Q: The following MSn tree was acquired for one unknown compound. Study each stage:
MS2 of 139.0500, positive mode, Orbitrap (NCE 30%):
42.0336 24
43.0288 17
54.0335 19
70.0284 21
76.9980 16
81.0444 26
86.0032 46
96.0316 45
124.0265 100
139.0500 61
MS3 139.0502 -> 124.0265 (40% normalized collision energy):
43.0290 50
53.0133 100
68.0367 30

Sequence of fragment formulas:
C6H7N2O2+ -(CH3)-> C5H4N2O2+
Adduct: [M+H-H2O]+
Formula: C6H8N2O3
Smiles: COc1cc(C(=O)O)nn1C
